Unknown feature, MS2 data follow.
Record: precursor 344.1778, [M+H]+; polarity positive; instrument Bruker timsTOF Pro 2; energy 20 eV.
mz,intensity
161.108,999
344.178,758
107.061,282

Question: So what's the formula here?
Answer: C19H22FN3O2
Question: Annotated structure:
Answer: CN(C(=O)COc1ccccc1F)C1CCN(c2ccccn2)CC1
